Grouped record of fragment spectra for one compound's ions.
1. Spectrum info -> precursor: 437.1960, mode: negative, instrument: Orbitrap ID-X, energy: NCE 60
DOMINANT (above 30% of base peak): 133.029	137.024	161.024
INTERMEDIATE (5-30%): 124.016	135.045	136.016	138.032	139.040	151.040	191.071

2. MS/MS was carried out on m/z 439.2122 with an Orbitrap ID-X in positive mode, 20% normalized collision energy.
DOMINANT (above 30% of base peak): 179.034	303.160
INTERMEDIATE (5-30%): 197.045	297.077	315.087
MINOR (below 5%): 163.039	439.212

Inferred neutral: 438.2033 from 437.1960 as [M-H]-; 438.2049 from 439.2122 as [M+H]+
Q: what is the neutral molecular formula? C26H30O6. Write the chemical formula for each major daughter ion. from the [M+H]+ precursor, 315.087 C17H15O6+, 303.160 C18H23O4+, 297.077 C17H13O5+, 179.034 C9H7O4+. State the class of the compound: Phenylpropanoids and polyketides > Flavonoids > Flavans. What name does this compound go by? Kurarinone. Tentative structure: C=C(C)C(CC=C(C)C)Cc1c(O)cc(OC)c2c1OC(c1ccc(O)cc1O)CC2=O. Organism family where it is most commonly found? Fabaceae.
